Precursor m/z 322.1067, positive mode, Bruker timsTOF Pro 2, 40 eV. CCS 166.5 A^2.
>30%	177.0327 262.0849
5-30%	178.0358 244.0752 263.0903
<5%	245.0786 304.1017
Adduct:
[M+H]+
Candidate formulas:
C9H21FNO8P (+1.7 ppm), C14H15F4NO3 (+1.9 ppm), C19H15NO4 (-2.1 ppm), C11H22ClF2NO3S (+5.4 ppm), C17H20FNS2 (-8.4 ppm); 63 CHNOPSFCl formulas within 10 ppm
Elemental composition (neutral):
C14H15F4NO3
Give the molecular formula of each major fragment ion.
262.0849 C12H12F4NO+; 244.0752 C12H10F4N+; 177.0327 C8H5F4+
Which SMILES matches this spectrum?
COC(=O)C1CC(O)CN1Cc1cc(F)cc(C(F)(F)F)c1
